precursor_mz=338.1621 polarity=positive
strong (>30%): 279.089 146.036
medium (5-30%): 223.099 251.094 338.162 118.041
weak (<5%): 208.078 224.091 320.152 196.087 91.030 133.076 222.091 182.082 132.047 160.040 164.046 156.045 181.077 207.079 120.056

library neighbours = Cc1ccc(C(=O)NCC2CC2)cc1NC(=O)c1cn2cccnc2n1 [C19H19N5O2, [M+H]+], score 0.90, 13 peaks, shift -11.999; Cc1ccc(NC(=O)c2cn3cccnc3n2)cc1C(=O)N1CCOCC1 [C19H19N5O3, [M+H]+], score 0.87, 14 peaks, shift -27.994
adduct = [M+H]+
formula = C18H19N5O2
precursor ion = C18H20N5O2+
fragments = 279.089 C15H11N4O2+, 251.094 C14H11N4O+, 223.099 C13H11N4+, 146.036 C7H4N3O+, 118.041 C6H4N3+
smiles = Cc1ccc(NC(=O)c2cn3cccnc3n2)cc1C(=O)NC(C)C
instrument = Bruker timsTOF Pro 2
collision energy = stepped 20/40/60 eV
ccs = 180.3
